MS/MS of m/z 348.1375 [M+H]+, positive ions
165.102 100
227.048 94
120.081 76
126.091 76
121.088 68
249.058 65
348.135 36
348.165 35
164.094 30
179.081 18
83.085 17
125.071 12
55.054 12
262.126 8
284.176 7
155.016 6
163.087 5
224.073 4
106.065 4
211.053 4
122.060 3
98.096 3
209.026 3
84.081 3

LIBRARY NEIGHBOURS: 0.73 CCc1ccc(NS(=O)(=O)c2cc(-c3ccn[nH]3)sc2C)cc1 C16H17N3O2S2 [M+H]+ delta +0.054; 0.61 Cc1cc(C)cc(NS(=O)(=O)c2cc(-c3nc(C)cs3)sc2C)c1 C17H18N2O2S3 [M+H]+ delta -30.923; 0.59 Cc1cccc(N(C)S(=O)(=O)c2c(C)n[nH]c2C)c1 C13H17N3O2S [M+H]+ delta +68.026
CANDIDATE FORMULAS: C15H23F2N3S2 (+0.2 ppm), C17H21N3O3S (-0.4 ppm), C12H24F3N3OS2 (-3.1 ppm); 35 CHNOPSFCl formulas within 5 ppm
FORMULA: C17H21N3O3S
FRAGMENTS: 227.048 C9H11N2O3S+, 165.102 C9H13N2O+, 120.081 C8H10N+
INSTRUMENT: Orbitrap ID-X
COLLISION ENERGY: NCE 30
